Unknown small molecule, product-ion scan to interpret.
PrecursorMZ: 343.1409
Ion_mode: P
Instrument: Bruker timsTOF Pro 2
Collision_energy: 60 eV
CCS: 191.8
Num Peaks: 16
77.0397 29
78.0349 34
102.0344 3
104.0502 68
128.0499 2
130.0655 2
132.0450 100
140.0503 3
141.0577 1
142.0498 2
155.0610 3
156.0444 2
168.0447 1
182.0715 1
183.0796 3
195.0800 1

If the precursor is [M+H]+, then M = 343.1409 - 1.0073 = 342.1336 Da.
Candidate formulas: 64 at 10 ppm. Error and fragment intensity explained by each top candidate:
C10H18N10O2S +0.4 ppm, 100%
C17H18N4O4 +2.4 ppm, 100%
C11H19N8O3P +5.4 ppm, 100%
Candidate C17H18N4O4 preferred (+2.4 ppm, RDBE 11); candidates such as C10H18N10O2S achieve the same coverage only with more heteroatom kinds.
Working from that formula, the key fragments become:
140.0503 C10H6N+, loss of C7H13N3O4
132.0450 C8H6NO+, loss of C9H13N3O3
104.0502 C7H6N+, loss of C10H13N3O4
77.0397 C6H5+, loss of C11H14N4O4; phenyl
Pieces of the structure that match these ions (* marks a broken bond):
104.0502 *CNc1ccc(*)cc1
77.0397 *c1ccc(*)cc1
Final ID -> O=C(NCCCO)c1ccc(NCc2nc(-c3ccoc3)no2)cc1 | C17H18N4O4
